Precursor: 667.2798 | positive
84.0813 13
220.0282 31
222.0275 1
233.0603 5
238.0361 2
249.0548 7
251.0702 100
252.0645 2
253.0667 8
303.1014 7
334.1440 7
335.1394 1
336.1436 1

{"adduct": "[2M+H]+", "formula": "C16H20ClN5O", "fragments": "303.1014 C15H16ClN4O+; 251.0702 C11H12ClN4O+; 84.0813 C5H10N+", "rdbe": "9", "smiles": "CNC1CCN(C(=O)c2nc(C)n(-c3ccc(Cl)cc3)n2)CC1", "instrument": "Bruker timsTOF Pro 2", "collision_energy": "60 eV", "ccs": "248.2"}
